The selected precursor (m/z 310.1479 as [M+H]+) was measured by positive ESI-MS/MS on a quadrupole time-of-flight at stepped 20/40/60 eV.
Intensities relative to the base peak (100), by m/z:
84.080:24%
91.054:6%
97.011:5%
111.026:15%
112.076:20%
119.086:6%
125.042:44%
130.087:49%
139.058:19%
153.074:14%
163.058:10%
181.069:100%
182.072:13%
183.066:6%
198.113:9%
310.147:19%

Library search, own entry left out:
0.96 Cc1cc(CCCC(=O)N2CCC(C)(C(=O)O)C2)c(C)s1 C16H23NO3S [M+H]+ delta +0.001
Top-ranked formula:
C16H23NO3S
Which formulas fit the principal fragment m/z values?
181.069 C10H13OS+; 130.087 C6H12NO2+; 125.042 C7H9S+
Diagnostic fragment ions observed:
84.080 = tetrahydropyridinium (piperidine type)
SMILES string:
Cc1cc(CCCC(=O)N2CCCC(C(=O)O)C2)c(C)s1
